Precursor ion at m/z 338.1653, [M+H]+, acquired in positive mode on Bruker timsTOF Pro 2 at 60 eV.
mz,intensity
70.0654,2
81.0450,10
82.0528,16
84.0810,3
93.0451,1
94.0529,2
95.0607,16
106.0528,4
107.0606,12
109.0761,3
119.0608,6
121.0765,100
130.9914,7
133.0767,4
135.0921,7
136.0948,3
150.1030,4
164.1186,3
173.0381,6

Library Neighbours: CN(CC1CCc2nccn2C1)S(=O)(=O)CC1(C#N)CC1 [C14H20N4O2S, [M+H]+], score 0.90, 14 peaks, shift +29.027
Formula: C15H23N5O2S
Fragments: 135.0921 C8H11N2+; 130.9914 C3H3N2O2S+; 121.0765 C7H9N2+; 119.0608 C7H7N2+; 107.0606 C6H7N2+; 95.0607 C5H7N2+; 82.0528 C4H6N2+; 81.0450 C4H5N2+
Groups: sulfonamide, imidazole
Name: N-({5H,6H,7H,8H-imidazo[1,2-a]pyridin-6-yl}methyl)-N-methyl-1-(propan-2-yl)-1H-imidazole-4-sulfonamide
Smiles: CC(C)n1cnc(S(=O)(=O)N(C)CC2CCc3nccn3C2)c1
